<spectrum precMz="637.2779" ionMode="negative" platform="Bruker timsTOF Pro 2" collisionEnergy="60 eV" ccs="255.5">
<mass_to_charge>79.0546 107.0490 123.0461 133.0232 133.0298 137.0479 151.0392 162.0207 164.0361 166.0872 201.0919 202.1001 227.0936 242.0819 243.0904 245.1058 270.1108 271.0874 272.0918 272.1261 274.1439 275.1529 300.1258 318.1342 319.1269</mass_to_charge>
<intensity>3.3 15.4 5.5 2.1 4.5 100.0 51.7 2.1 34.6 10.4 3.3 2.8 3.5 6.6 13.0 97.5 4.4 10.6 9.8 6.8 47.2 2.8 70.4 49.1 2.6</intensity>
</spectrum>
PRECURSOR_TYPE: [2M-H]-. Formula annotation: C17H21NO5. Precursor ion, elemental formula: C34H41N2O10-. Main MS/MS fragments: 318.1342 C17H20NO5-; 300.1258 C17H18NO4-; 274.1439 C16H20NO3-; 151.0392 C8H7O3-; 137.0479 C7H7NO2-. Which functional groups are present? carboxylic acid, amide, alcohol, benzene ring. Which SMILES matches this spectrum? CCOc1ccc(NC(=O)C2CC=CCC2C(=O)O)cc1CO.
